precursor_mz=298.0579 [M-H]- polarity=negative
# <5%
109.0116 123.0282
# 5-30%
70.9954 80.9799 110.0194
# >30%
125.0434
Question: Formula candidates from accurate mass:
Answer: C13H17NO3S2 (+0.6 ppm), C15H16Cl2FN (+2.7 ppm), C11H14N3O5P (-6.5 ppm), C13H14FNO4S (+8.1 ppm), C11H6FN9O (-9.2 ppm); 43 CHNOPSFCl formulas within 10 ppm
Question: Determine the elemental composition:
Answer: C13H17NO3S2
Question: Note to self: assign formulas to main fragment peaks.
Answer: 125.0434 C7H9S-; 110.0194 C6H6S-; 70.9954 C3H3S-
Question: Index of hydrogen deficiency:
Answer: 6
Question: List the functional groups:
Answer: carboxylic acid, amide, thioether, thiophene
Question: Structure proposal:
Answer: C1CSCC1(NC(=O)c1cc(C)c(CC)s1)C(=O)O
Question: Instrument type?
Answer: Bruker timsTOF Pro 2
Question: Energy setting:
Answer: 60 eV
Question: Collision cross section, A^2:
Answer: 176.5
